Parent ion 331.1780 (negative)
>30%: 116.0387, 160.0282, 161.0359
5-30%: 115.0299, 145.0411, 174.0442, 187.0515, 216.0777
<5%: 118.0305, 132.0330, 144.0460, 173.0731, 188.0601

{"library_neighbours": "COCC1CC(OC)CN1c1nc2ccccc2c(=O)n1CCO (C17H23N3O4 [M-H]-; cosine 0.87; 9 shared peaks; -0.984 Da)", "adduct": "[M-H]-", "candidate_formulas": "C17H24N4O3 (+1.3 ppm), C12H24F4N4O2 (+5.2 ppm), C10H21FN10O2 (+6.0 ppm), C17H27ClF2N2 (+6.6 ppm); 26 CHNOPSFCl formulas within 10 ppm", "formula": "C17H24N4O3", "precursor_ion": "C17H23N4O3-", "name": "N,N-diethyl-2-{[3-(2-hydroxyethyl)-4-oxo-3,4-dihydroquinazolin-2-yl](methyl)amino}acetamide", "smiles": "CCN(CC)C(=O)CN(C)c1nc2ccccc2c(=O)n1CCO", "instrument": "Bruker timsTOF Pro 2", "collision_energy": "60 eV", "ccs": "174.6"}
